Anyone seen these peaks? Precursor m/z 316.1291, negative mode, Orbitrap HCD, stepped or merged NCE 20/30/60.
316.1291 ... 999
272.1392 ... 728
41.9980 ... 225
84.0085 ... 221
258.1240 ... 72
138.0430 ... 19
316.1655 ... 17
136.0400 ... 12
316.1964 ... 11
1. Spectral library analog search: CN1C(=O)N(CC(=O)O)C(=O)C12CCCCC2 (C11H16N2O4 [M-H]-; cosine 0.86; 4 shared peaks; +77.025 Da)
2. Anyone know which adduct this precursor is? [M-H]-
3. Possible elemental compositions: C10H20N7O3P (-0.5 ppm), C17H20FN3S (+0.6 ppm), C7H18F3N9S (+1.8 ppm), C16H19N3O4 (-3.7 ppm); 18 CHNOPSFCl formulas within 5 ppm
4. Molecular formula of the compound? C16H19N3O4
5. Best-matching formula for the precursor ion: C16H18N3O4-
6. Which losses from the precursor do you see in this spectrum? CO2 (carbon dioxide) to 272.1392
7. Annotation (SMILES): O=C(O)CN1C(=O)NC2(CCN(Cc3ccccc3)CC2)C1=O
